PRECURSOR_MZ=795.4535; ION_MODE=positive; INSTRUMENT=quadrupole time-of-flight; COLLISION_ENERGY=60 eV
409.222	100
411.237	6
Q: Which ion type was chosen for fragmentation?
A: [2M+Na]+
Q: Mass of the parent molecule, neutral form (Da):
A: 386.2318
Q: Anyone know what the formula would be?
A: C21H30N4O3
